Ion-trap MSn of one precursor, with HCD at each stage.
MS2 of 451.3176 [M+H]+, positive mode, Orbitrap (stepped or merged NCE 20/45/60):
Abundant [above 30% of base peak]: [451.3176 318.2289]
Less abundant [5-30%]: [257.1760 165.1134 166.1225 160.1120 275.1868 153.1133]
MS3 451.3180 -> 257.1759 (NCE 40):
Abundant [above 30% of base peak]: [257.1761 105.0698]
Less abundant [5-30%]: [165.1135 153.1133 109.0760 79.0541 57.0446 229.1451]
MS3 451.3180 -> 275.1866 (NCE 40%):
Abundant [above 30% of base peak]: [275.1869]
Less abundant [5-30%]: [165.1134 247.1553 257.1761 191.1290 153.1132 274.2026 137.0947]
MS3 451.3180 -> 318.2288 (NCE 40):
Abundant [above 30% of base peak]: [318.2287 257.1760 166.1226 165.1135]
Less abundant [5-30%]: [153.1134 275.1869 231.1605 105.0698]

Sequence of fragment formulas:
C26H39N6O+ -(C11H18N2O)-> C15H21N4+
C26H39N6O+ -(C11H16N2)-> C15H23N4O+
C26H39N6O+ -(C9H11N)-> C17H28N5O+
State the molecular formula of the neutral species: C26H38N6O. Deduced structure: CCCNc1cc(N2CCC(CCC(=O)NCCN3CCc4ccccc4C3)CC2)ncn1. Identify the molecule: 3-{1-[6-(PROPYLAMINO)PYRIMIDIN-4-YL]PIPERIDIN-4-YL}-N-[2-(1,2,3,4-TETRAHYDROISOQUINOLIN-2-YL)ETHYL]PROPANAMIDE.
